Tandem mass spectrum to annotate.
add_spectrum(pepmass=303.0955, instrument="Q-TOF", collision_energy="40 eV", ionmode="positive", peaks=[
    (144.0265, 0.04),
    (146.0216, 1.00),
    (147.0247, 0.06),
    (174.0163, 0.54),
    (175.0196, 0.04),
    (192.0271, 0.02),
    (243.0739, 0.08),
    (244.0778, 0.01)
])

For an [M+H]+ ion, the uncharged species has mass 303.0955 - 1.0073 = 302.0882 Da.
51 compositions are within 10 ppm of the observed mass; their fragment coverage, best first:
C8H19FN4O3S2 -0.1 ppm, 100%
C13H13F3N2O3 +1.3 ppm, 100%
C9H15N6O4P -3.4 ppm, 99%
Result: C13H13F3N2O3 (+1.3 ppm, RDBE 7). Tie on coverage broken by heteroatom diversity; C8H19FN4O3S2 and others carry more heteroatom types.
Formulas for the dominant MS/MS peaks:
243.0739 C11H10F3N2O+, loss of acetic acid (C2H4O2)
174.0163 C7H3F3NO+, loss of C6H11NO2
146.0216 C6H3F3N+, loss of C7H11NO3
What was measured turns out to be O=C(O)CC1CCCN1C(=O)c1ncccc1C(F)(F)F, i.e. C13H13F3N2O3.
